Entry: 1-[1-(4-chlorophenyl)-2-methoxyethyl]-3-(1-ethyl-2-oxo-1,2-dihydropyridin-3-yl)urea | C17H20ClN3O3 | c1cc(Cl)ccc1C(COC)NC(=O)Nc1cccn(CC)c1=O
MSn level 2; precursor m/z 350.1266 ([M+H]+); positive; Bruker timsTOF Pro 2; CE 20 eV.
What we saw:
139.0871 (100), 165.0664 (57), 169.0420 (31), 186.0685 (9)
CCS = 184.1
